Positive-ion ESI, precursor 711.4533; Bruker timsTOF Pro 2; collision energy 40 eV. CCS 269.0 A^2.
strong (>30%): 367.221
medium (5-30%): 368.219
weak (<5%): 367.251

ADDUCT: [2M+Na]+
FORMULA: C18H28N6O
FRAGMENTS: 367.221 C18H28N6NaO+
RDBE: 8
SMILES: Cn1ccnc1C(NC(=O)NC1(C)C(C)(C)C1(C)C)c1nccn1C
